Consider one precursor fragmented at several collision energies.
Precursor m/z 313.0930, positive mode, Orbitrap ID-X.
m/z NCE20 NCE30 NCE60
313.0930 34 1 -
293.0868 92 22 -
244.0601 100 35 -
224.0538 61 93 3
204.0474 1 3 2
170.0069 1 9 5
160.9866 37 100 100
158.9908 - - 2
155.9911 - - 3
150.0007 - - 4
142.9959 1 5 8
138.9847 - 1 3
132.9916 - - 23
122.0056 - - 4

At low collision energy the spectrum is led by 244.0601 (C11H12F2NOS+); at high energy, 160.9866 (C6H3F2OS+) takes over.
adduct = [M+H]+
fragments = 293.0868 C13H14FN4OS+; 244.0601 C11H12F2NOS+; 224.0538 C11H11FNOS+; 160.9866 C6H3F2OS+; 132.9916 C5H3F2S+
formula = C13H14F2N4OS
smiles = O=C(c1ccsc1C(F)F)N1CCCC(n2cncn2)C1
